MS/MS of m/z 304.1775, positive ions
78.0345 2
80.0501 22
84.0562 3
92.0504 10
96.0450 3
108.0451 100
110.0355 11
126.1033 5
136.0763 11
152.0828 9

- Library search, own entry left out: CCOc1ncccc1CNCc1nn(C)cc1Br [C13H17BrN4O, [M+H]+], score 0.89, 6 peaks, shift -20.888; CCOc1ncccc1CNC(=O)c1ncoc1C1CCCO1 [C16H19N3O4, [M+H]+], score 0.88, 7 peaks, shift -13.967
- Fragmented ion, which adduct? [M+H]+
- Computed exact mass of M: 303.1695
- Possible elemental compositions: C12H22FN5O3 (-1.5 ppm), C15H21N5O2 (+2.3 ppm), C13H26N3O3P (-3.1 ppm), C14H26ClN3O2 (-3.7 ppm), C10H19F2N9 (-9.6 ppm); 14 CHNOPSFCl formulas within 10 ppm
- What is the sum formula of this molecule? C15H21N5O2
- Can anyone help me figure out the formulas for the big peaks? 110.0355 C4H4N3O+, 108.0451 C6H6NO+, 80.0501 C5H6N+
- Can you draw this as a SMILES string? CCCn1cc(NC(=O)NCc2cccnc2OCC)cn1
- Instrument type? Bruker timsTOF Pro 2
- Collision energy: 40 eV
